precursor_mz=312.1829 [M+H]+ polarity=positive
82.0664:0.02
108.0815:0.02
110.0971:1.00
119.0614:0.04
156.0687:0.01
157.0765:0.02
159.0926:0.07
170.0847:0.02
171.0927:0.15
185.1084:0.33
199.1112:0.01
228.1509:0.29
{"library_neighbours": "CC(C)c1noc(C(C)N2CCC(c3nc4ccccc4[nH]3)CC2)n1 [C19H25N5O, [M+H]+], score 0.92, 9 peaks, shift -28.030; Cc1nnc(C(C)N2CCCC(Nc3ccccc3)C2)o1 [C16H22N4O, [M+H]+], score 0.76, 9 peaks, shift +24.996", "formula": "C17H21N5O", "smiles": "C1CC(c2nc3ccccc3[nH]2)CCN1C(C)c1nc(C)no1", "name": "2-{1-[1-(3-methyl-1,2,4-oxadiazol-5-yl)ethyl]piperidin-4-yl}-1H-1,3-benzodiazole", "instrument": "Bruker timsTOF Pro 2", "collision_energy": "40 eV", "ccs": "170.5"}
